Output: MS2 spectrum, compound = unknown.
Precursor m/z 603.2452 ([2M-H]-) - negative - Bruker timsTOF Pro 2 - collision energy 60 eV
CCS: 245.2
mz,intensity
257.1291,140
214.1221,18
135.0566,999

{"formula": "C16H18N2O4", "smiles": "C1CCC12CC(C(=O)O)(C(=O)Nc1cccc(C(N)=O)c1)C2"}
